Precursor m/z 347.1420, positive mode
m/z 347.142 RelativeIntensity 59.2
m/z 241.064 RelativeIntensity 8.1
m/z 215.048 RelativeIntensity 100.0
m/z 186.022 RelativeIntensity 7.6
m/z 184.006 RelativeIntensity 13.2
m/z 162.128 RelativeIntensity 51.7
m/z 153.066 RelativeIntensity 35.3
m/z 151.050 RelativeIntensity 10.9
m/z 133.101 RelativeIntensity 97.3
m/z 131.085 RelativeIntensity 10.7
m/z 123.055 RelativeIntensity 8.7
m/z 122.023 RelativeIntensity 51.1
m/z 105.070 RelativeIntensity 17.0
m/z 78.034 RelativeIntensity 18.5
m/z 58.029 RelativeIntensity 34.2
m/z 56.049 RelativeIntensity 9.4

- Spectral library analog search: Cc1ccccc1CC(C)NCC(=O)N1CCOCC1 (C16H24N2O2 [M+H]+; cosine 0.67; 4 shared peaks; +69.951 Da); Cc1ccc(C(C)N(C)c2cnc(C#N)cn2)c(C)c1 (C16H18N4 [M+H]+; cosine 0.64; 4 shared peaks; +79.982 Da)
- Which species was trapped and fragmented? [M+H]+
- What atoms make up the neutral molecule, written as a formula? C18H22N2O3S
- Write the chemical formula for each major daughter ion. 215.048 C8H11N2O3S+, 184.006 C7H6NO3S+, 162.128 C11H16N+, 133.101 C10H13+, 131.085 C10H11+, 105.070 C8H9+, 78.034 C5H4N+, 58.029 C2H4NO+
- Structure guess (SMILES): Cc1ccc(C)c(C(C)N(C)C(=O)c2ccc(S(C)(=O)=O)nc2)c1
- MS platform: Orbitrap ID-X
- Which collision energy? NCE 20/30/60 merged
